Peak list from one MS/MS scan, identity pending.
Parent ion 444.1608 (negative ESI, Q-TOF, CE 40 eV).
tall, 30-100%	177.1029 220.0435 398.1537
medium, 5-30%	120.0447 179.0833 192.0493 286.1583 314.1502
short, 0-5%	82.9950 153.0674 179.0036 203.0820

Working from [M+HCOO]-: M = 444.1608 - 44.9982 = 399.1626 Da.
There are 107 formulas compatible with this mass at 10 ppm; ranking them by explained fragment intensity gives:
C21H23ClFN5 0.0 ppm, 100%
C14H25N9OS2 +0.6 ppm, 100%
C16H20F3N7O2 -1.2 ppm, 100%
C19H19F2N7O +1.7 ppm, 100%
C21H25N3O3S +2.3 ppm, 100%
Fragment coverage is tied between C21H25N3O3S and C21H23ClFN5; the assignment is C21H25N3O3S (+2.3 ppm, RDBE 11).
Assigned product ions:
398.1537 C21H24N3O3S-, loss of formic acid from the adduct (CH2O2)
314.1502 C17H20N3O3-, loss of C5H6O2S
220.0435 C11H10NO2S-, loss of C11H16N2O3
179.0833 C9H11N2O2-, loss of C13H15NO3S
177.1029 C10H13N2O-, loss of C12H13NO4S
So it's O=C(C1CCCCN1C(=O)c1cccs1)N1CCN(c2cccc(O)c2)CC1, which fits C21H25N3O3S.
